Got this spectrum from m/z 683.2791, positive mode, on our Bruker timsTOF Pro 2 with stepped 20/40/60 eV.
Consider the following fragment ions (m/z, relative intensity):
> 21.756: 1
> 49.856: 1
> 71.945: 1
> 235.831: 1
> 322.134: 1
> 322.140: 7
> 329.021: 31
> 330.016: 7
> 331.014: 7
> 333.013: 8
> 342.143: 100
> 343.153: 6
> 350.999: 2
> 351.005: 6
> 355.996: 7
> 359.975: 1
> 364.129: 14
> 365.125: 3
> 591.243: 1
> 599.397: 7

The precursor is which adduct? [2M+H]+
Monoisotopic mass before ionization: 341.1351
Deduce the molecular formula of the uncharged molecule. C16H18F3N3O2
